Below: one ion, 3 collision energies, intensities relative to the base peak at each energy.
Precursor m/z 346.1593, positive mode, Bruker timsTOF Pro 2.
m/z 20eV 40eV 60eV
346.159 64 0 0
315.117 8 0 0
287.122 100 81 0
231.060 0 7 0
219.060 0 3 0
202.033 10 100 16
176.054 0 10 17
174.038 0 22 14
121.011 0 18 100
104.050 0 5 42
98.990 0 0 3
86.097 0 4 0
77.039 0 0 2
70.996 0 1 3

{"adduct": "[M+H]+", "fragments": "287.122 C16H19N2OS+; 202.033 C11H8NOS+; 176.054 C10H10NS+; 174.038 C10H8NS+", "formula": "C18H23N3O2S", "smiles": "CNC(=O)C(CC(C)C)NC(=O)c1sc(-c2ccccc2)nc1C"}
